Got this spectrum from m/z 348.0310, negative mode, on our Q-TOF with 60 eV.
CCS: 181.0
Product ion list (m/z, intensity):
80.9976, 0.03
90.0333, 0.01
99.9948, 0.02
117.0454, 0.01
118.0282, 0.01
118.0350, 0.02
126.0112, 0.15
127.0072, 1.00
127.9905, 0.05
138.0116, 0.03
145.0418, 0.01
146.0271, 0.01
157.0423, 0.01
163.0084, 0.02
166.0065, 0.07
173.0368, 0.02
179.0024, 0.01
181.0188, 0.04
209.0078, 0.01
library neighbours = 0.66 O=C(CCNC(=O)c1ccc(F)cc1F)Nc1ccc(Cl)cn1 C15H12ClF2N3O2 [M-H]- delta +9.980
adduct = [M-H]-
formula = C16H13Cl2N3O2
precursor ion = C16H12Cl2N3O2-
fragments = 166.0065 C8H5ClNO-; 138.0116 C7H5ClN-; 127.0072 C5H4ClN2-; 126.0112 C6H5ClN-; 80.9976 C4HO2-
rdbe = 11
smiles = O=C(Nc1ccc(Cl)cn1)C1CC(=O)N(c2ccccc2Cl)C1
